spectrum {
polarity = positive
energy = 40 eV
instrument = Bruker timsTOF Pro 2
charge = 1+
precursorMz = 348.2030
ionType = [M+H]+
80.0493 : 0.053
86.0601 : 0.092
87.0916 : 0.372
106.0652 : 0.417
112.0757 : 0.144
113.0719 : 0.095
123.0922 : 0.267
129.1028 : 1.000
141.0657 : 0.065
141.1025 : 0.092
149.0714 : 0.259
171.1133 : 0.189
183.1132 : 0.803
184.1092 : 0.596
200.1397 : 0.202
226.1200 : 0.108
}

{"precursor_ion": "C17H26N5O3+", "formula": "C17H25N5O3", "rdbe": "8", "groups": "amide, urea, pyridine, piperazine", "name": "3-[3-(4-acetylpiperazin-1-yl)-3-oxopropyl]-1-[1-(pyridin-3-yl)ethyl]urea", "smiles": "CC(=O)N1CCN(C(=O)CCNC(=O)NC(C)c2cccnc2)CC1"}
